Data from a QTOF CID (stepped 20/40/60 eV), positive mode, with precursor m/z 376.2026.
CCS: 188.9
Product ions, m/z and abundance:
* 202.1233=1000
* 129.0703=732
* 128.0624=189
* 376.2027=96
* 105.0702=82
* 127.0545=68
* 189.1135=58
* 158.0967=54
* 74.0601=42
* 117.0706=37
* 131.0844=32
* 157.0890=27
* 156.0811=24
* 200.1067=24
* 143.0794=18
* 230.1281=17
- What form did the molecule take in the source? [M+H]+
- Based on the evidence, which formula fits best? C23H25N3O2
- Structure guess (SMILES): Cc1ccccc1Cc1noc(CN2CCOC3(CCc4ccccc43)C2)n1
- Annotated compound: 4'-({3-[(2-methylphenyl)methyl]-1,2,4-oxadiazol-5-yl}methyl)-2,3-dihydrospiro[indene-1,2'-morpholine]
